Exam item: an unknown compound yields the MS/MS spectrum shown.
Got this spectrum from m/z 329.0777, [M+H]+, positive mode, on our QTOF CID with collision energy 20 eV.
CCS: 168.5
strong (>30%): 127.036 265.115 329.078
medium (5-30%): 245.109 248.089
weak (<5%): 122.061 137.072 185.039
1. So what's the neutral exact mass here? 328.0693
2. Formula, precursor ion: C14H15F2N2O3S+
3. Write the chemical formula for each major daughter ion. 127.036 C7H5F2+
4. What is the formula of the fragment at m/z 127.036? C7H5F2+
5. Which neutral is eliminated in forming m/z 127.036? C7H10N2O3S
6. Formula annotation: C14H14F2N2O3S
7. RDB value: 8
8. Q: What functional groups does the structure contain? methoxy; sulfonamide; benzene ring; pyridine; aryl fluoride
9. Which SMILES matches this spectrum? COc1cccc(CNS(=O)(=O)Cc2ccc(F)cc2F)n1
